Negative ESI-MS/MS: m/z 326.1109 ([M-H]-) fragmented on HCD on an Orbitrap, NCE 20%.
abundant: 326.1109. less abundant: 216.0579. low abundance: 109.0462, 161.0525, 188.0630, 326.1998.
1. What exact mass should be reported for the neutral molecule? 327.1183
2. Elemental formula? C18H15F2N3O
3. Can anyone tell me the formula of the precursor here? C18H14F2N3O-
4. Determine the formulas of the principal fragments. 216.0579 C11H7FN3O-
5. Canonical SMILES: Cc1ccc(F)cc1C(=O)NCc1ccc(-n2ccnc2)c(F)c1
